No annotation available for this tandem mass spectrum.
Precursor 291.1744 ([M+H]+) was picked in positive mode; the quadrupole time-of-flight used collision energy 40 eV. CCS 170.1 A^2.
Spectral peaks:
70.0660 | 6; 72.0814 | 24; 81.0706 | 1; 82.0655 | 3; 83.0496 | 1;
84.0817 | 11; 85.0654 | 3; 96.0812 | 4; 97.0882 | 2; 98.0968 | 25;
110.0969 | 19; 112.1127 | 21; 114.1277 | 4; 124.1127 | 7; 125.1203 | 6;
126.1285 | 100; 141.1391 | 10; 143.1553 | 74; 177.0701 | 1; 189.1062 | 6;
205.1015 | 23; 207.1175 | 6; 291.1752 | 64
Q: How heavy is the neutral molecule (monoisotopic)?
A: 290.1664
Q: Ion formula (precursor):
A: C13H27N2O3S+
Q: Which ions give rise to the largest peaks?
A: 205.1015 C8H17N2O2S+; 143.1553 C8H19N2+; 126.1285 C8H16N+; 98.0968 C6H12N+; 72.0814 C4H10N+
Q: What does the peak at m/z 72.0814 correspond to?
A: C4H10N+
Q: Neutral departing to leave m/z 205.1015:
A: C5H10O
Q: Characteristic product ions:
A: 84.0817 = tetrahydropyridinium (piperidine type)
Q: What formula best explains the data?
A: C13H26N2O3S
Q: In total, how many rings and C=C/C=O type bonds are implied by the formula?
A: 2
Q: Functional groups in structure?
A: tertiary amine; sulfonamide; piperidine
Q: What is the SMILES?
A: CCN1CCCC(CNS(=O)(=O)C2CCOC2C)C1
